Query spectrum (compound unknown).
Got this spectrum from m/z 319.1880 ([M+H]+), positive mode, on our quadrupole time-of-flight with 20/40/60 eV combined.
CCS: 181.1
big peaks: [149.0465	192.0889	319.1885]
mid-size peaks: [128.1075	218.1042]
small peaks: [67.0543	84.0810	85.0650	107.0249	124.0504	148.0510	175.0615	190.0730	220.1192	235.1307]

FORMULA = C15H22N6O2
SMILES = c1(N2CCN(CC3CCCO3)CC2)nc2c(cnn2C)c(=O)[nH]1
